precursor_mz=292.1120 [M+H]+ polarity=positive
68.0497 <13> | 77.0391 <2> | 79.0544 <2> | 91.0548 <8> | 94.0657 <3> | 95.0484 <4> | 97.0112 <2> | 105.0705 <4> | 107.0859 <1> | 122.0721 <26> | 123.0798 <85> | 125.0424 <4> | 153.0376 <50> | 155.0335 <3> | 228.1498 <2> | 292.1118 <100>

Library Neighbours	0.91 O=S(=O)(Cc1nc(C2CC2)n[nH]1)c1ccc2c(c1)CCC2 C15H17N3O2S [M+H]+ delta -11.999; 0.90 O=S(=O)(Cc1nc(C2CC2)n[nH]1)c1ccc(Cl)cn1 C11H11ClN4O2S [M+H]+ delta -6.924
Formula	C14H17N3O2S
Fragments	153.0376 C8H9OS+; 125.0424 C7H9S+; 122.0721 C6H8N3+; 105.0705 C8H9+; 91.0548 C7H7+
Smiles	Cc1ccc(S(=O)(=O)Cc2nc(C3CC3)n[nH]2)cc1C
Instrument	Bruker timsTOF Pro 2
Collision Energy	stepped 20/40/60 eV
Ccs	172.1
